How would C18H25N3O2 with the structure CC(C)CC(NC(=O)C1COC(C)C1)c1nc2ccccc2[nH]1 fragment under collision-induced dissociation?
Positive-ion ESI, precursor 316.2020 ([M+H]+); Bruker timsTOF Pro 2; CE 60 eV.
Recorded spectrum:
strong (>30%): 145.0766 [C9H9N2+] 132.0687 [C8H8N2+] 131.0610 [C8H7N2+]
medium (5-30%): 187.1237 [C12H15N2+] 172.0997 [C11H12N2+] 171.0926 [C11H11N2+] 157.0765 119.0609 [C7H7N2+] 104.0499 92.0499 [C6H6N+]
weak (<5%): 158.0836 83.0496 [C5H7O+] 77.0390 [C6H5+]
